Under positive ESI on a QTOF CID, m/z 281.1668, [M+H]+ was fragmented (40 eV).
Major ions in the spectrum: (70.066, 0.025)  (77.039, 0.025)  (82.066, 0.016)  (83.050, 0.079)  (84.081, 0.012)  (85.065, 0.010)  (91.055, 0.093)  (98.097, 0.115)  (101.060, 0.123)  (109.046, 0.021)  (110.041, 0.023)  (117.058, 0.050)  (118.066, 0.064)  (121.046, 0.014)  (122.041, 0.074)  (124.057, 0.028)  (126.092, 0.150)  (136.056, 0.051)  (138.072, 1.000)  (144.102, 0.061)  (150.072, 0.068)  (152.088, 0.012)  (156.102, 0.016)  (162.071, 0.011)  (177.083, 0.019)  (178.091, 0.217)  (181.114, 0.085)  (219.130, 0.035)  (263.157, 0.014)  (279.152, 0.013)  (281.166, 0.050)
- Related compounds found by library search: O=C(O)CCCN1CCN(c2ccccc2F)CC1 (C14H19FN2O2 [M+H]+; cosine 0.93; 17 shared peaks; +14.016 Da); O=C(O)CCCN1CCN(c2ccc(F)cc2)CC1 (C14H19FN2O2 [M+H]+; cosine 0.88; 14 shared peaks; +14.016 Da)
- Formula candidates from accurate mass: C17H25ClO (+0.5 ppm), C12H22F2N2O3 (-1.2 ppm), C15H21FN2O2 (+2.9 ppm), C10H22ClFN6 (+6.0 ppm); 13 CHNOPSFCl formulas within 10 ppm
- Write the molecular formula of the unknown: C15H21FN2O2
- Can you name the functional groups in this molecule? carboxylic acid, tertiary amine, aniline nitrogen, benzene ring, piperazine, aryl fluoride
- Inferred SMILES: O=C(O)CCCCN1CCN(c2ccccc2F)CC1
- So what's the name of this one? 5-[4-(2-fluorophenyl)piperazin-1-yl]pentanoic acid
